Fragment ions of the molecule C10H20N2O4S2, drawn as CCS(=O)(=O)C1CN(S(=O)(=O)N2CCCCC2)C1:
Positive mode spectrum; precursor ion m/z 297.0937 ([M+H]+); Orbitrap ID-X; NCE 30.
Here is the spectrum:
56.049 12
84.080 100
148.042 95
166.053 5
177.069 18
203.085 12
297.094 8
